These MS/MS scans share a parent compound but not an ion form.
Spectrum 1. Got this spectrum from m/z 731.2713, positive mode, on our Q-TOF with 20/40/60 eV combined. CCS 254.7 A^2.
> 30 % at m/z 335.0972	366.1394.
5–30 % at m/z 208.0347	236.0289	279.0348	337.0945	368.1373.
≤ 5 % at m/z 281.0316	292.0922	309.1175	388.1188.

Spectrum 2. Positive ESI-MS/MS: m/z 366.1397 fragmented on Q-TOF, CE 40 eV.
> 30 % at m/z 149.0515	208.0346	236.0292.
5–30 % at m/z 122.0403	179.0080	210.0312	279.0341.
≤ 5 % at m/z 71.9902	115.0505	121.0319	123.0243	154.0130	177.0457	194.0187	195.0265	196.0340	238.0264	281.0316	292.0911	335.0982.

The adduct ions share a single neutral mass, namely 365.1320 from 731.2713 as [2M+H]+; 365.1324 from 366.1397 as [M+H]+.
Elemental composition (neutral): C16H20FN5O2S. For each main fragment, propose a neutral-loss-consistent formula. from the [M+H]+ precursor, 279.0341 C11H8FN4O2S+; 236.0292 C10H7FN3OS+; 208.0346 C9H7FN3S+; 179.0080 C8H4FN2S+; 115.0505 C4H7N2O2+. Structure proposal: c1ccc(F)c(-c2nnc(SCC(=O)NC(=O)NC)n2CC(C)C)c1.
